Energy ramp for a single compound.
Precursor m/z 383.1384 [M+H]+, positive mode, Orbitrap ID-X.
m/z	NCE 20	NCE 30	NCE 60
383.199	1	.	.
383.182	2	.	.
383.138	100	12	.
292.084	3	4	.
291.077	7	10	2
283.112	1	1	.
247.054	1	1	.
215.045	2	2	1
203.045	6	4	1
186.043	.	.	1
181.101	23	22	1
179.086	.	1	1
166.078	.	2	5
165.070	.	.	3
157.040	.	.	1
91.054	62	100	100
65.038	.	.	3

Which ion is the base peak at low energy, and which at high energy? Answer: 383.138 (C24H19N2O3+) and 91.054 (C7H7+), respectively.
Question: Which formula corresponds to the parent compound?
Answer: C24H18N2O3
Question: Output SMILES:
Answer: N#Cc1c[nH]c2cc(OCc3ccccc3)c(OCc3ccccc3)cc2c1=O
